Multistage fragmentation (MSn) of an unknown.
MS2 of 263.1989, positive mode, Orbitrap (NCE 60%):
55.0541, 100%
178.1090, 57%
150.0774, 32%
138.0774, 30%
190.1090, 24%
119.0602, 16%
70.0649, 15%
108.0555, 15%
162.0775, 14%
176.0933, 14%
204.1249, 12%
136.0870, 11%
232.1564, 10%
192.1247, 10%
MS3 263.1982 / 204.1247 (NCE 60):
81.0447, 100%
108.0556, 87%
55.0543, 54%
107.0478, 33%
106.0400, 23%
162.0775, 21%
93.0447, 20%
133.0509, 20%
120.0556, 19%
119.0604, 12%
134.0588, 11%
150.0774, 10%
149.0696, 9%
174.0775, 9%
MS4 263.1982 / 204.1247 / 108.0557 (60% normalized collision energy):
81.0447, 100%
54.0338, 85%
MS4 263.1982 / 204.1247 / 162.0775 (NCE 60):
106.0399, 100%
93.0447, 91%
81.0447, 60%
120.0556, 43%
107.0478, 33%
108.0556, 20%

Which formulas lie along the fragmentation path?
C13H23N6+, minus C3H9N gives C10H14N5+, minus C5H8N2 gives C5H6N3+
C13H23N6+, minus C3H9N gives C10H14N5+, minus C3H6 gives C7H8N5+
By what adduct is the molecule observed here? [M+H]+. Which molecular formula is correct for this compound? C13H22N6. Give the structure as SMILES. CNC1CCN(c2cc(NCC3CC3)nc(N)n2)C1. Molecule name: Adriforant.
